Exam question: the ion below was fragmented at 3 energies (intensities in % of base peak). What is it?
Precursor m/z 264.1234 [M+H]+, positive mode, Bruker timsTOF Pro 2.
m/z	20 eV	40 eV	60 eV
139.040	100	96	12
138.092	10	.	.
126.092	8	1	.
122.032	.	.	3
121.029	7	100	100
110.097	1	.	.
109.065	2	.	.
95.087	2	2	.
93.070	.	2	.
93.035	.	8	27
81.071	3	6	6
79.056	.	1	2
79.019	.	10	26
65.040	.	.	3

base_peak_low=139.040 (C7H7O3+); base_peak_high=121.029 (C7H5O2+)
1. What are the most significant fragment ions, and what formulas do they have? 139.040 C7H7O3+, 121.029 C7H5O2+, 93.035 C6H5O+, 79.019 C5H3O+
2. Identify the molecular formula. C14H17NO4
3. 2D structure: Cc1oc(CNC(=O)C2CC=CCC2)cc1C(=O)O
